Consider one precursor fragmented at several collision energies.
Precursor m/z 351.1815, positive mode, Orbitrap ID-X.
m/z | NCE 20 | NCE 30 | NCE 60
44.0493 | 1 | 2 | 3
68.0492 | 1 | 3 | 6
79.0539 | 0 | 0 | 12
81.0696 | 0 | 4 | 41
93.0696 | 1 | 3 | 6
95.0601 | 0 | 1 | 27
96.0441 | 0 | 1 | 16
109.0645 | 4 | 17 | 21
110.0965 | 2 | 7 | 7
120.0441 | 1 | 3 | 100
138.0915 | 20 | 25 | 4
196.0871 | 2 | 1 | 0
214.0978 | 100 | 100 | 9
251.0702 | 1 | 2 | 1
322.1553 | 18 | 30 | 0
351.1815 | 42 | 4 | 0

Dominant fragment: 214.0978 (C12H12N3O+) at low energy, 120.0441 (C7H6NO+) at high energy.
ADDUCT	[M+H]+
FORMULA	C20H22N4O2
SMILES	O=C(Nc1cccnc1)c1ccc(NC(=O)C2CC23CCNCC3)cc1
